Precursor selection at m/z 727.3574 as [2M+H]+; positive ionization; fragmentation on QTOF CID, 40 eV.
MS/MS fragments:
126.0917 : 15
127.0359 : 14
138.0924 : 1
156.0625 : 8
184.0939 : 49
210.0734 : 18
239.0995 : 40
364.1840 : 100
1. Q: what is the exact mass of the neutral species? 363.1758
2. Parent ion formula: C38H47F4N6O4+
3. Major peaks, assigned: 239.0995 C12H13F2N2O+, 126.0917 C7H12NO+
4. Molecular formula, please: C19H23F2N3O2
5. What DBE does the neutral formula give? 9
6. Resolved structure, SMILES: CCc1noc(CC)c1CNC(=O)N(Cc1c(F)cccc1F)C1CC1
